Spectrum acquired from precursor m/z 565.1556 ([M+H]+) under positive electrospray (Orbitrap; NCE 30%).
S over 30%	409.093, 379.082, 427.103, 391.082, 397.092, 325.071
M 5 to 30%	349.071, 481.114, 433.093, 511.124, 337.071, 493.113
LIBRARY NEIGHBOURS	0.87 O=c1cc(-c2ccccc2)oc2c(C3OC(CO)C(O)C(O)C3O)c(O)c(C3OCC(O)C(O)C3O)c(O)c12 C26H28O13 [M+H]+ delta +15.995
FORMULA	C26H28O14
PRECURSOR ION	C26H29O14+
FRAGMENTS	481.114 C25H21O10+, 427.103 C22H19O9+, 409.093 C22H17O8+, 397.092 C21H17O8+, 391.082 C22H15O7+, 379.082 C21H15O7+, 349.071 C20H13O6+, 325.071 C18H13O6+
CLASS	Flavonoid glycosides
NP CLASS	Shikimates and Phenylpropanoids / Flavonoids / Flavones
SMILES	Oc1c(C2OCC(O)C(O)C2O)c(O)c2c(=O)cc(-c3ccc(O)cc3)oc2c1C1OC(CO)C(O)C(O)C1O
NAME	Corymboside
REPORTED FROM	Passiflora incarnata, Vicia faba, Vitex polygama, Trigonella foenum-graecum, among others
